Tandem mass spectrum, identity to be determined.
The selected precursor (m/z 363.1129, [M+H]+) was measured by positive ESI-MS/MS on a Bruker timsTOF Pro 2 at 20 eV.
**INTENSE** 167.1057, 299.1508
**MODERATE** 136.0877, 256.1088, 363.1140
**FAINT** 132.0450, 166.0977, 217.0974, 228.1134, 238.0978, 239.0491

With [M+H]+ as the ion type, we get M = 363.1129 - 1.0073 = 362.1056.
Accurate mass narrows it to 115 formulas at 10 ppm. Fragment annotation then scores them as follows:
C13H19FN4O5S -1.1 ppm, 99%
C16H18N4O4S +2.1 ppm, 100%
C14H23N2O5PS -2.5 ppm, 100%
Equal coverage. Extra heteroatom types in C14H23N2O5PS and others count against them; C16H18N4O4S stands (+2.1 ppm, RDBE 10).
Fragment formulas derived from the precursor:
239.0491 C10H11N2O3S+, loss of C6H8N2O
166.0977 C8H12N3O+, loss of C8H7NO3S
136.0877 C7H10N3+, loss of C9H9NO4S
Record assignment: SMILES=O1CCN(S(=O)(=O)Cc2noc3ccccc23)CC1c1cnn(C)c1; formula=C16H18N4O4S
